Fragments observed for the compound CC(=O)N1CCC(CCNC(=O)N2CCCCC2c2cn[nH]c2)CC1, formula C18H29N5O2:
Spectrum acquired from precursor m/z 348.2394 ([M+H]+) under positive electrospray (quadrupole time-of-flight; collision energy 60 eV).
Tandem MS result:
70.066 3 C4H8N+
80.050 9 C5H6N+
81.045 21 C4H5N2+
84.081 4 C5H10N+
107.061 10 C6H7N2+
112.113 100 C7H14N+
135.093 7 C8H11N2+
155.119 14 C8H15N2O+
Ion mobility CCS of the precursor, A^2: 182.3
